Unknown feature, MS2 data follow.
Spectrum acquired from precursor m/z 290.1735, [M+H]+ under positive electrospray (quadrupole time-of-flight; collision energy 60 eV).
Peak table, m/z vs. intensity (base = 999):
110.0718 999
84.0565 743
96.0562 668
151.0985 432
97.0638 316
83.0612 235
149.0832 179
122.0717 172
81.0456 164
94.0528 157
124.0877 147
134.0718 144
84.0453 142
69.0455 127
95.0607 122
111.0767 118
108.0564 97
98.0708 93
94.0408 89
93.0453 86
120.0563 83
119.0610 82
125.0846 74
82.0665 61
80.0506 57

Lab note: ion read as [M+H]+, so M = 290.1735 - 1.0073 = 289.1662 Da.
15 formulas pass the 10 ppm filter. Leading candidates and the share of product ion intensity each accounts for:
C10H20FN7O2 -0.1 ppm, 89%
C11H24N5O2P -1.9 ppm, 89%
C13H19N7O +3.9 ppm, 98%
C10H23N7OS -7.8 ppm, 89%
Most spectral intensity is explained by C13H19N7O; it sits at +3.9 ppm with RDBE 8.
Proposed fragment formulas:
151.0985 C7H11N4+, loss of C6H9N3O
149.0832 C7H9N4+, loss of C6H11N3O
122.0717 C6H8N3+, loss of C7H12N4O
110.0718 C5H8N3+, loss of C8H12N4O
96.0562 C4H6N3+, loss of C9H14N4O
94.0528 C5H6N2+, loss of C8H14N5O
84.0565 C3H6N3+, loss of C10H14N4O
83.0612 C4H7N2+, loss of C9H13N5O
81.0456 C4H5N2+, loss of C9H15N5O
Structural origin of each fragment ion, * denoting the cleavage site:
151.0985 *C1Cn2c(C)nnc2CN1C
149.0832 *C1Cn2c(C)nnc2CN1C
110.0718 *Nc1cnn(CC)c1
94.0528 *c1cnn(CC)c1
Hence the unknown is O=C(Nc1cnn(CC)c1)C1Cn2c(C)nnc2CN1C, corresponding to C13H19N7O.
